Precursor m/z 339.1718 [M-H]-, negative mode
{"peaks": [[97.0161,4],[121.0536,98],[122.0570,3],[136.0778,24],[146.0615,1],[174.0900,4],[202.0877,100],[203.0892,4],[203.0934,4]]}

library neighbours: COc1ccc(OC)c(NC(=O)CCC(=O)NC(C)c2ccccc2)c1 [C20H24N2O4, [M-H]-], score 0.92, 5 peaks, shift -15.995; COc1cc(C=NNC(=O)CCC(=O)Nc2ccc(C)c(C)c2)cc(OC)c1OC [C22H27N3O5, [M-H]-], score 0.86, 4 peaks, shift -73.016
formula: C20H24N2O3
fragments: 202.0877 C12H12NO2-, 136.0778 C8H10NO-, 121.0536 C7H7NO-, 97.0161 C4H3NO2-
smiles: COc1ccc(C)cc1NC(=O)CCC(=O)NC(C)c1ccccc1
name: N-(2-methoxy-5-methylphenyl)-N'-(1-phenylethyl)butanediamide
instrument: Bruker timsTOF Pro 2
collision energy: stepped 20/40/60 eV
ccs: 184.4
